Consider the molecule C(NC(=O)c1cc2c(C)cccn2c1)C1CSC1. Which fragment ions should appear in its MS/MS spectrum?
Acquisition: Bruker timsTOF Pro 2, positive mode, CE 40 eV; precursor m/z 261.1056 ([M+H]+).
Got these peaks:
- S, above 30% of base peak: 130.0656 [C9H8N+] / 158.0606 [C10H8NO+]
- M, 5-30%: 103.0550 / 128.0503 [C9H6N+] / 132.0813 [C9H10N+]
- W, below 5%: 77.0396 / 117.0579 [C8H7N+]
CCS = 162.0
